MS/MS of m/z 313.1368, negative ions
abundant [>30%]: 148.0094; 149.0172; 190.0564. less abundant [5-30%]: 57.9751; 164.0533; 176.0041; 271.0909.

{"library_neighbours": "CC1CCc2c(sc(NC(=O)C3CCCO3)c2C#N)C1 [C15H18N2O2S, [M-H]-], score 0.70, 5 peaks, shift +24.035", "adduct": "[M-H]-", "formula": "C18H22N2OS", "smiles": "CC1CCc2c(sc(NC(=O)C3CC4CCC3C4)c2C#N)C1", "name": "N-(3-cyano-6-methyl-4,5,6,7-tetrahydro-1-benzothiophen-2-yl)bicyclo[2.2.1]heptane-2-carboxamide", "instrument": "Orbitrap ID-X", "collision_energy": "NCE 75%"}
